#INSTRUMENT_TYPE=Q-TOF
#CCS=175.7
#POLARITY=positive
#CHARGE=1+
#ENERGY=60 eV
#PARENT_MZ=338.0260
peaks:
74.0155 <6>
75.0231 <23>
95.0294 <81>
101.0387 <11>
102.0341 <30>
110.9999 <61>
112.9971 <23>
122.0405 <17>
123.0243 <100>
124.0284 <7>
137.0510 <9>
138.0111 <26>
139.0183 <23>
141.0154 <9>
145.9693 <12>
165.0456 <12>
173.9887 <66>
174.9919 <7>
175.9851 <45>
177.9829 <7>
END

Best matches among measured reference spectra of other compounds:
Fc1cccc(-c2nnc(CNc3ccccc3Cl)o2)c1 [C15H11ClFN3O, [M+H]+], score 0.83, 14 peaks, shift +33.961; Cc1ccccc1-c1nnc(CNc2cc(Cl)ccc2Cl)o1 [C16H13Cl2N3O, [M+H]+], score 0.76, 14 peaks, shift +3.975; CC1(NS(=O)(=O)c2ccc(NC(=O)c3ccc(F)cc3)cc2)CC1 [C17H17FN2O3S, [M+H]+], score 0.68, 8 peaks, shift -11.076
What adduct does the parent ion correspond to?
[M+H]+
Give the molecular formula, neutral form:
C15H10Cl2FN3O
Write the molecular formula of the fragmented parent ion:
C15H11Cl2FN3O+
Putative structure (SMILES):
Fc1ccc(-c2nnc(CNc3cc(Cl)ccc3Cl)o2)cc1
